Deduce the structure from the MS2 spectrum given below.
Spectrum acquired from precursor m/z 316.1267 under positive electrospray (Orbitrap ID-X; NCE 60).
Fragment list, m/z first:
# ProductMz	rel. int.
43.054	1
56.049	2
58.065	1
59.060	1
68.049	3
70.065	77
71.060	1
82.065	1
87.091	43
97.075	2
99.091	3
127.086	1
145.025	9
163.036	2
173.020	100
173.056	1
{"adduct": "[M+H]+", "formula": "C14H16F3N3O2", "smiles": "NC1CCN(C(=O)CNC(=O)c2cccc(C(F)(F)F)c2)C1"}
